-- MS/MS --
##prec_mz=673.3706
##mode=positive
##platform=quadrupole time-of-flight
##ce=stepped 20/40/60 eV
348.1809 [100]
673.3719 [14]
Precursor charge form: [2M+Na]+
Mass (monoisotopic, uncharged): 325.1903
Formula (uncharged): C18H23N5O
